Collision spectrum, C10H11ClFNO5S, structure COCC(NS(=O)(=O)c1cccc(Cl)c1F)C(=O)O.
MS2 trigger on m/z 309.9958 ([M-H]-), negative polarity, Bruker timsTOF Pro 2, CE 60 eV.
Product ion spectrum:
m/z:77.9653 | height:355 | label:NO2S-; m/z:114.0344 | height:493; m/z:128.9906 | height:137 | label:C6H3ClF-; m/z:150.0107 | height:230; m/z:177.9975 | height:999;
m/z:207.9639 | height:25 | label:C6H4ClFNO2S-; m/z:213.9732 | height:127 | label:C8H5ClNO2S-
